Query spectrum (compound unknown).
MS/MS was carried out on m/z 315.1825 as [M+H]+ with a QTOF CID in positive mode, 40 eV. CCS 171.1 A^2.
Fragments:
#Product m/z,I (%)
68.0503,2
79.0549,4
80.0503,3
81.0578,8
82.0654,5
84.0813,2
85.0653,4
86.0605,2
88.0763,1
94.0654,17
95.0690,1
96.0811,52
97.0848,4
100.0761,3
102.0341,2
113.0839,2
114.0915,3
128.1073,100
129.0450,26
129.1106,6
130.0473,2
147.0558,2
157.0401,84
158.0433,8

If [M+H]+ is correct, the neutral compound is 315.1825 - 1.0073 = 314.1752 Da.
Candidates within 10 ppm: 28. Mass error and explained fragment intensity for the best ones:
C10H22N10S +0.8 ppm, 86%
C17H22N4O2 +3.0 ppm, 94%
C12H20F2N8 -8.5 ppm, 87%
Fragments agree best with C17H22N4O2, which has 9 rings plus double bonds and a +3.0 ppm error.
Product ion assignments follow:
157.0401 C9H5N2O+, loss of C8H18N2O
129.0450 C8H5N2+, loss of C9H18N2O2
128.1073 C7H14NO+, loss of C10H9N3O
96.0811 C6H10N+, loss of C11H13N3O2
94.0654 C6H8N+, loss of C11H15N3O2
85.0653 C5H9O+, loss of C12H14N4O
82.0654 C5H8N+, loss of C12H15N3O2
81.0578 C5H7N+, loss of C12H16N3O2
79.0549 C6H7+, loss of C11H16N4O2
Substructures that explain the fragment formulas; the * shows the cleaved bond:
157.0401 *C(=O)c1cccc2nccnc12
129.0450 *c1cccc2nccnc12
128.1073 *CC1CC(OC)CN1C
96.0811 *CC1CC(*)CN1C
Top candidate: N-{[(2S,4S)-4-methoxy-1-methylpyrrolidin-2-yl]methyl}-N-methylquinoxaline-5-carboxamide, C17H22N4O2, SMILES COC1CC(CN(C)C(=O)c2cccc3nccnc23)N(C)C1
Stereochemistry: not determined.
